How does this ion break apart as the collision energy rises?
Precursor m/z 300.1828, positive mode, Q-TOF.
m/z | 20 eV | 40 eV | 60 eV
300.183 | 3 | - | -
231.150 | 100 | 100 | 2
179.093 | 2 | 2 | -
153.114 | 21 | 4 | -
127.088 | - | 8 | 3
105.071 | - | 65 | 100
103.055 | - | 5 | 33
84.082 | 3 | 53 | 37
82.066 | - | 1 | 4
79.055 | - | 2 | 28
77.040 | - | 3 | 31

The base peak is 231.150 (C14H19N2O+) when the collision energy is low and 105.071 (C8H9+) when it is high.
Adduct	[M+H]+
Fragments	231.150 C14H19N2O+; 153.114 C7H13N4+; 105.071 C8H9+; 103.055 C8H7+; 84.082 C5H10N+; 79.055 C6H7+; 77.040 C6H5+
Formula	C16H21N5O
Smiles	O=C(NCCc1ccccc1)N1CCCC1Cn1cncn1
